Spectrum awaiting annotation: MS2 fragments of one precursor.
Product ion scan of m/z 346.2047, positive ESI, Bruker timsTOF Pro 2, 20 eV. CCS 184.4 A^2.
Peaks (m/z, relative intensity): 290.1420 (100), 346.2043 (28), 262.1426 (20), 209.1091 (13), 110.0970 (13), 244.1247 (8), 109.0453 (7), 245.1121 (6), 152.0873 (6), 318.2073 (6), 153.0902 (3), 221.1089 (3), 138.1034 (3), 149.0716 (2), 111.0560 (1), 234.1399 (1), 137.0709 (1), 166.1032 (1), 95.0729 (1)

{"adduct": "[M+H]+", "formula": "C18H24FN5O", "smiles": "CC(C)(C)n1cc(CN2CCN(Cc3cccc(F)c3)C(=O)C2)nn1"}
